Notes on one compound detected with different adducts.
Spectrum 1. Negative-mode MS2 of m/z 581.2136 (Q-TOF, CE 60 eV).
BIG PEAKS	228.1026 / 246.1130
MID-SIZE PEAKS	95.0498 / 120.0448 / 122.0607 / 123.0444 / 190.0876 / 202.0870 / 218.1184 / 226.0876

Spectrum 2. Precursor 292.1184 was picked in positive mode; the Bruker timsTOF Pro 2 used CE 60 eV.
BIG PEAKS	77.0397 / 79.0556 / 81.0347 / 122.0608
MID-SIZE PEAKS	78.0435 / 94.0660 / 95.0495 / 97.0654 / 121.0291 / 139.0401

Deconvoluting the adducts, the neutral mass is 291.1104 from 581.2136 as [2M-H]-; 291.1111 from 292.1184 as [M+H]+.
1. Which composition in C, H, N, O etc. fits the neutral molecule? C15H17NO5
2. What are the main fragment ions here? from the [M+H]+ precursor, 122.0608 C7H8NO+; 95.0495 C6H7O+; 81.0347 C5H5O+; 79.0556 C6H7+; 77.0397 C6H5+
3. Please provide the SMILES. O=C(O)C1c2ccoc2CCN1C(=O)C1CC2CCC1O2
